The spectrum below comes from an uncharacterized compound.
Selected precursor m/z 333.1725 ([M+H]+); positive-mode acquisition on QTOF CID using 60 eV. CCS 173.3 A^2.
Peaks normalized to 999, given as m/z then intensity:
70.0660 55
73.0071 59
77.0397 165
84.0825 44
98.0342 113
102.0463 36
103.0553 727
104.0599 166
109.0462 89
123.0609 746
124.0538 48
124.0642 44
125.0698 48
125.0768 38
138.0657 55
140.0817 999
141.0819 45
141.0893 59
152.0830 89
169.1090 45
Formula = C17H21FN4O2
Smiles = CC(CC(=O)N1CCCC(c2nc(=O)[nH][nH]2)C1)c1ccc(F)cc1
